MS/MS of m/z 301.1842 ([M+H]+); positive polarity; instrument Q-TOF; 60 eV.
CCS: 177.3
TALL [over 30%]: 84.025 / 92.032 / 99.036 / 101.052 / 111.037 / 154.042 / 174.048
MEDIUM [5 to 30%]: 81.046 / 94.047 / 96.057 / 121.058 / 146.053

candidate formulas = C11H23F3N4O2 (-1.3 ppm), C14H22F2N4O (+2.5 ppm), C13H27ClF2N2O (-3.6 ppm), C7H19F3N10 (+7.7 ppm), C11H26F2N4OS (-8.7 ppm); 15 CHNOPSFCl formulas within 10 ppm
formula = C14H22F2N4O
precursor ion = C14H23F2N4O+
fragments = 174.048 C6H6F2N3O+; 154.042 C6H5FN3O+; 146.053 C5H6F2N3+
smiles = CC1(C)CCC(NC(=O)Nc2cnn(CC(F)F)c2)CC1
name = 3-[1-(2,2-difluoroethyl)-1H-pyrazol-4-yl]-1-(4,4-dimethylcyclohexyl)urea
